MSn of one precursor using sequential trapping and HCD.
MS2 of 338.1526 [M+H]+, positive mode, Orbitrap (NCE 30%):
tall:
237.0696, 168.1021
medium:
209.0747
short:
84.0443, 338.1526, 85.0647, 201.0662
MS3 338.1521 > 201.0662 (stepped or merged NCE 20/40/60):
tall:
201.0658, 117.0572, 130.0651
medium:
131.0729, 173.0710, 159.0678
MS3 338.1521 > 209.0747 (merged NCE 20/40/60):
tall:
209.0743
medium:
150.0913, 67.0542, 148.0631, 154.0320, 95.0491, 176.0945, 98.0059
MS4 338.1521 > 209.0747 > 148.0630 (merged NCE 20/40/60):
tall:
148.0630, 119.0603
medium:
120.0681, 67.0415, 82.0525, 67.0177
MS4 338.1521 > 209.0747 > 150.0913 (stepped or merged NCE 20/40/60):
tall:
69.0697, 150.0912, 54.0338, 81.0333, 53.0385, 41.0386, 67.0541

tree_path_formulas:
C16H24N3O3S+ -(C5H15NOS)-> C11H9N2O2+
C16H24N3O3S+ -(C6H11NO2)-> C10H13N2OS+ -(C2H5S)-> C8H8N2O+
C16H24N3O3S+ -(C6H11NO2)-> C10H13N2OS+ -(CHNS)-> C9H12NO+
FORMULA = C16H23N3O3S
SMILES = CC(C)c1cc(=O)n2c(n1)SCC2CC(=O)NCC1CCCO1
